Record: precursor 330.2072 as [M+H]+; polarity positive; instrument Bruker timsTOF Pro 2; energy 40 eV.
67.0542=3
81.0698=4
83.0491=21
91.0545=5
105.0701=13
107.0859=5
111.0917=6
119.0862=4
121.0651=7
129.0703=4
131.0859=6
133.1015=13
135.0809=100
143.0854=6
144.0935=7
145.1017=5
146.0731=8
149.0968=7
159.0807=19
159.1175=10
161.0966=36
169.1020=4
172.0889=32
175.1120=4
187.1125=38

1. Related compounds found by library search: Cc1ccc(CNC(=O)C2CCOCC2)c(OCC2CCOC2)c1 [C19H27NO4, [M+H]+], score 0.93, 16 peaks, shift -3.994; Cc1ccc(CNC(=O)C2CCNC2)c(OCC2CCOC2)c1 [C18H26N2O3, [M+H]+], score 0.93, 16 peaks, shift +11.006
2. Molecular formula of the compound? C20H27NO3
3. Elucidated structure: Cc1ccc(CNC(=O)CC2C=CCC2)c(OCC2CCOC2)c1
